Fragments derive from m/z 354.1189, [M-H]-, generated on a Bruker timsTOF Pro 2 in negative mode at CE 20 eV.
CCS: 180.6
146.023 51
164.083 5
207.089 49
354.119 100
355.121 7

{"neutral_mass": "355.1256", "candidate_formulas": "C15H16F3N5O2 (+1.6 ppm), C13H21F3N3O3P (-3.1 ppm), C17H17N5O4 (-5.3 ppm), C12H17N7O6 (+6.0 ppm), C14H24Cl2FN3O2 (+9.1 ppm); 76 CHNOPSFCl formulas within 10 ppm", "formula": "C15H16F3N5O2", "fragments": "207.089 C9H11N4O2-; 164.083 C8H10N3O-; 146.023 C6H3F3N-", "name": "N-[2-(methoxymethyl)-5H,6H,7H,8H-[1,2,4]triazolo[1,5-a]pyridin-6-yl]-2-(trifluoromethyl)pyridine-3-carboxamide", "smiles": "COCc1nc2n(n1)CC(NC(=O)c1cccnc1C(F)(F)F)CC2"}
